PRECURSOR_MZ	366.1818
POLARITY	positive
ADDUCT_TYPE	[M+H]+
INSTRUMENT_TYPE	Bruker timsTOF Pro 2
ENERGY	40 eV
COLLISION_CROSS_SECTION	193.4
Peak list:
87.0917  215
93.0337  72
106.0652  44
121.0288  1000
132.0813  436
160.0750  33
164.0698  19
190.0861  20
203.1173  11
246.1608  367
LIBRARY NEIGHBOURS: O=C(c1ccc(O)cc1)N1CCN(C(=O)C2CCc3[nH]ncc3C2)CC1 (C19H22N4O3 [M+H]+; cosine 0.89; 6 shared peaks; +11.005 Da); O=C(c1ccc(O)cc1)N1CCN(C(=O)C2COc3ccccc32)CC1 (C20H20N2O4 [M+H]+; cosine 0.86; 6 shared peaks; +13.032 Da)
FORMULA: C21H23N3O3
FRAGMENTS: 246.1608 C14H20N3O+, 132.0813 C9H10N+, 121.0288 C7H5O2+
SMILES: O=C1Nc2ccccc2CCC1N1CCN(C(=O)c2ccc(O)cc2)CC1
